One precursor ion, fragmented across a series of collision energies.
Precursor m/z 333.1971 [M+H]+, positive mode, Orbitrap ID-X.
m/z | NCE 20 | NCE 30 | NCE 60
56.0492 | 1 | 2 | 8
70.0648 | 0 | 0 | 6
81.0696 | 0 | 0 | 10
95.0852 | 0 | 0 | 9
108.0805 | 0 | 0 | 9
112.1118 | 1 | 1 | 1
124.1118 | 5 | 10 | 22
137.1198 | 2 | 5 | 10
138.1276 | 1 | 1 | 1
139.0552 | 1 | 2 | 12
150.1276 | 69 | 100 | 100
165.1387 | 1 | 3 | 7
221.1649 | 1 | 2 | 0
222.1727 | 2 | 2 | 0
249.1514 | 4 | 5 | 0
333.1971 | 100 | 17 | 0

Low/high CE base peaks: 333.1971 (C19H26FN2O2+) / 150.1276 (C10H16N+).
fragments	150.1276 C10H16N+; 139.0552 C8H8FO+; 124.1118 C8H14N+
formula	C19H25FN2O2
smiles	CC(Oc1ccccc1F)C(=O)N1CC(N2CC3CCCC3C2)C1
